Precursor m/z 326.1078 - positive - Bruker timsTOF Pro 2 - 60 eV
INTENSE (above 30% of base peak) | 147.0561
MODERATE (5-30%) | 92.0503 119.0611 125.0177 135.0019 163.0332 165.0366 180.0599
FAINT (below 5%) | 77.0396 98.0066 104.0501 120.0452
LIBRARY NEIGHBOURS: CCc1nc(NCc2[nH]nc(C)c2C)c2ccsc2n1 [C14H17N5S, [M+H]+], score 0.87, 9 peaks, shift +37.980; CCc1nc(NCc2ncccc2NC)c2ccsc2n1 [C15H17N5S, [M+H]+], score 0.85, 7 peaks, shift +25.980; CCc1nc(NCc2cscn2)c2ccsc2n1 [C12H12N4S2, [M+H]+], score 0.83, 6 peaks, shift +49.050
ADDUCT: [M+H]+
NEUTRAL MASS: 325.0997
FORMULA: C16H15N5OS
FRAGMENTS: 180.0599 C8H10N3S+, 163.0332 C8H7N2S+, 147.0561 C8H7N2O+, 135.0019 C6H3N2S+, 119.0611 C7H7N2+, 77.0396 C6H5+
GROUPS: benzene ring; thiophene; imidazole; pyrimidine
SMILES: CCc1nc(NCc2ccc3[nH]c(=O)[nH]c3c2)c2ccsc2n1
NAME: 5-[({2-ethylthieno[2,3-d]pyrimidin-4-yl}amino)methyl]-2,3-dihydro-1H-1,3-benzodiazol-2-one
